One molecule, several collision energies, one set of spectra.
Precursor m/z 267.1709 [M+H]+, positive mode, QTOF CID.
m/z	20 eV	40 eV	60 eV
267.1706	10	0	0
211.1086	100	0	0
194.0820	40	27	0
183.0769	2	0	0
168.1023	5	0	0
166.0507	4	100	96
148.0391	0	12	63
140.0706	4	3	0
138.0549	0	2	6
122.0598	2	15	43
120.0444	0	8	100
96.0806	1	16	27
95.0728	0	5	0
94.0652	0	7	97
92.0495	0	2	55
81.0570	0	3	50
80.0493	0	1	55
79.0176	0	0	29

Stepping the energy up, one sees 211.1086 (C10H15N2O3+) lose its lead to 120.0444 (C7H6NO+).
1. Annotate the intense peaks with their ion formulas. 211.1086 C10H15N2O3+, 194.0820 C10H12NO3+, 166.0507 C8H8NO3+, 148.0391 C8H6NO2+, 122.0598 C7H8NO+, 120.0444 C7H6NO+, 96.0806 C6H10N+, 94.0652 C6H8N+
2. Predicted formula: C14H22N2O3
3. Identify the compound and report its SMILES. CCOC(=O)c1c(C)[nH]c(C(=O)NC(C)(C)C)c1C
